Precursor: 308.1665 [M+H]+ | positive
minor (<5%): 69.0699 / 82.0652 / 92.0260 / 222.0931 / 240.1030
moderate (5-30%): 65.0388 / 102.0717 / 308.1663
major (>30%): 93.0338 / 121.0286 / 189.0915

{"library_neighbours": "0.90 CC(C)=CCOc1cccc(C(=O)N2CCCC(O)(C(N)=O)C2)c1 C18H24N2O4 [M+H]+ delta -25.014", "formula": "C17H22FNO3", "precursor_ion": "C17H23FNO3+", "groups": "amide; alcohol; benzene ring; pyrrolidine; prenyl", "smiles": "CC(C)=CCOc1cccc(C(=O)N2CC(F)CC2CO)c1", "instrument": "Bruker timsTOF Pro 2", "collision_energy": "stepped 20/40/60 eV", "ccs": "178.1"}
